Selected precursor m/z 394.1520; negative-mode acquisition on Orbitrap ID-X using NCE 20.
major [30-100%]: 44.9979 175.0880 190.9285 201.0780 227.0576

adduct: [M+HCOO]-
candidate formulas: C19H19N5O2 (-0.2 ppm), C12H25F2NO8 (-2.9 ppm), C16H20FN5O3 (-3.5 ppm), C8H22ClF2N9O2 (-4.3 ppm); 27 CHNOPSFCl formulas within 5 ppm
formula: C19H19N5O2
smiles: Cc1ccc(NC(=O)N2CC(c3nc(-c4cccnc4)no3)C2)cc1C
